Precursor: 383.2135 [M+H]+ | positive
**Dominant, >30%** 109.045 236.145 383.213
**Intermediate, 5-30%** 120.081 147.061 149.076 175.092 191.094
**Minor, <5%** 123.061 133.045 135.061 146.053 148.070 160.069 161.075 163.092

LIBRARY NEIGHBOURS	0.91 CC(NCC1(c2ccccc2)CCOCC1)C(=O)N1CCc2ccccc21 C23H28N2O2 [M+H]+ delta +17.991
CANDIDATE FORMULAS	C23H27FN2O2 (+1.5 ppm), C16H32FN2O5P (+7.7 ppm), C15H28F2N4O5 (+9.0 ppm); 55 CHNOPSFCl formulas within 10 ppm
FORMULA	C23H27FN2O2
DIAGNOSTIC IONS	109.045 = fluorobenzyl
NAME	1-(2,3-dihydro-1H-indol-1-yl)-2-({[4-(4-fluorophenyl)oxan-4-yl]methyl}amino)propan-1-one
SMILES	N1(C(=O)C(C)NCC2(c3ccc(F)cc3)CCOCC2)CCc2ccccc21
INSTRUMENT	Bruker timsTOF Pro 2
COLLISION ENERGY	20/40/60 eV combined
CCS	197.5
